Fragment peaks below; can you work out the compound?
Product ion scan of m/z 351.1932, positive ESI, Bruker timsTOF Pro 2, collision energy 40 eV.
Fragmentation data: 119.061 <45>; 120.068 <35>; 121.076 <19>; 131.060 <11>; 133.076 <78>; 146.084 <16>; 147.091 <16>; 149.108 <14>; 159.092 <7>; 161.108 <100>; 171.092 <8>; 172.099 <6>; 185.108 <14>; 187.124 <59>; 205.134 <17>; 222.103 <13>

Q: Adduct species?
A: [M+H]+
Q: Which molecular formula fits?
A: C19H22N6O
Q: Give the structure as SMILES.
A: OC1CCN(c2ccccc2NCc2nnnn2-c2ccccc2)CC1
